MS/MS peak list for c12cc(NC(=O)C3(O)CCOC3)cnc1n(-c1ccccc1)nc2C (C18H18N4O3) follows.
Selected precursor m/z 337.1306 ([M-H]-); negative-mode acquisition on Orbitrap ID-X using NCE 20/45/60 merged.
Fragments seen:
85.0290:2 154.0529:22 155.0608:10 181.0637:8 182.0716:4 208.0746:47 223.0982:76 337.1300:100
